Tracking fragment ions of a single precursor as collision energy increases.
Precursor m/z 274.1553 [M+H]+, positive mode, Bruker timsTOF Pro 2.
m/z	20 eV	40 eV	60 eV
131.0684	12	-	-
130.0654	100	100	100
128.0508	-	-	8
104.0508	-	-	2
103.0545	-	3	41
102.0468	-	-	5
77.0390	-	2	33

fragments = 130.0654 C9H8N+, 77.0390 C6H5+
formula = C15H19N3O2
smiles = CC1OCCN(Cc2cccc3cc[nH]c23)C1C(N)=O
